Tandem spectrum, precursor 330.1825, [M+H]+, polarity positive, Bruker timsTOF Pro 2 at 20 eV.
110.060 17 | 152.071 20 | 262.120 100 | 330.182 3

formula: C18H23N3O3
precursor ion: C18H24N3O3+
fragments: 262.120 C13H16N3O3+; 152.071 C8H10NO2+; 110.060 C6H8NO+
smiles: CC(=O)N1CC2CC2(C(=O)Nc2ccc(OC3CCCC3)nc2)C1
